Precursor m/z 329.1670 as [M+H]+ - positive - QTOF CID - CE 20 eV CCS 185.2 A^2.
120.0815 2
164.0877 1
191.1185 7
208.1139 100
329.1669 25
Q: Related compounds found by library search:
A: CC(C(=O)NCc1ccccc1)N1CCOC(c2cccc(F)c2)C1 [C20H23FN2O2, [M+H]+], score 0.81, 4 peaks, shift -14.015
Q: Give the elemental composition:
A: C19H21FN2O2
Q: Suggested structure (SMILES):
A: CC(C(=O)Nc1ccccc1)N1CCOC(c2cccc(F)c2)C1
Q: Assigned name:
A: 2-[2-(3-fluorophenyl)morpholin-4-yl]-N-phenylpropanamide
